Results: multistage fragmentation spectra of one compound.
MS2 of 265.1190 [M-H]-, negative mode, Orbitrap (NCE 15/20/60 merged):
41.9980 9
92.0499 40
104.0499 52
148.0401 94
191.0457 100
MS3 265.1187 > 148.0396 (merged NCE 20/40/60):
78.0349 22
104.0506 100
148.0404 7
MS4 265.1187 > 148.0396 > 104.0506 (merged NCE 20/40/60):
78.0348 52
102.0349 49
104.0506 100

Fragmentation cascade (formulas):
C13H17N2O4- -(C5H11NO2)-> C8H6NO2- -(CO2)-> C7H6N-
What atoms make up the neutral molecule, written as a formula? C13H18N2O4
Identify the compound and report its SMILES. CC(C)(C)OC(=O)NC(Cc1ccncc1)C(=O)O
